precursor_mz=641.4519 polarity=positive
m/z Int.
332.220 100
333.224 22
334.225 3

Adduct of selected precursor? [2M+Na]+. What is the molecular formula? C18H31NO3. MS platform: Bruker timsTOF Pro 2. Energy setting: 60 eV. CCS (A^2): 268.2.
